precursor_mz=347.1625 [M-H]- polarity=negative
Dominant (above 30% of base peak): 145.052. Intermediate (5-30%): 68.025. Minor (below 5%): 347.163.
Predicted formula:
C19H20N6O
PRECURSOR_FORMULA:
C19H19N6O-
Main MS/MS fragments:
145.052 C7H5N4-, 68.025 C2H2N3-
Which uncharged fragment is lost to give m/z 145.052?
C12H14N2O
Substructures:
amide; tertiary amine; benzene ring; pyridine
Canonical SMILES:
CCCN1Cc2cccc(NC(=O)c3ccc(-n4cncn4)nc3)c2C1
Which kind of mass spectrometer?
Bruker timsTOF Pro 2
CE:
40 eV
Collision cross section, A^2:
203.9
